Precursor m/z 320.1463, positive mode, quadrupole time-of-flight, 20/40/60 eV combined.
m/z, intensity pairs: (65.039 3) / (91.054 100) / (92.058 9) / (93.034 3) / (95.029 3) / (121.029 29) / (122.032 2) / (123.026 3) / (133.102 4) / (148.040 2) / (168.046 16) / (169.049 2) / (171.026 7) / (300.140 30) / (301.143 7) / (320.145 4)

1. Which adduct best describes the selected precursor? [M+H]+
2. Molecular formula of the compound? C18H19F2NO2
3. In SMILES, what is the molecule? CCC(CNC(=O)c1ccccc1OC(F)F)c1ccccc1
